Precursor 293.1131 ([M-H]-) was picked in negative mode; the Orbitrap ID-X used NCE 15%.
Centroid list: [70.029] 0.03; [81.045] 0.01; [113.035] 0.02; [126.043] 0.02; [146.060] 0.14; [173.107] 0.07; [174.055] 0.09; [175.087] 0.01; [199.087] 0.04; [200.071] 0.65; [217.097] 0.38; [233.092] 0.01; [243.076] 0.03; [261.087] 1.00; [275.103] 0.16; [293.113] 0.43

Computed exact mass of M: 294.1216. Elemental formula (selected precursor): C14H17N2O5-. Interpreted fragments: 275.103 C14H15N2O4-; 261.087 C13H13N2O4-; 217.097 C12H13N2O2-; 200.071 C12H10NO2-; 146.060 C9H8NO-. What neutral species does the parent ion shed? H2O (water) to 275.103; CH4O (methanol) to 261.087. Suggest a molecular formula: C14H18N2O5. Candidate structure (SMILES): COC(=O)C(Cc1ccccc1)NC(=O)C(N)CC(=O)O. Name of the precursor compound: aspartame.
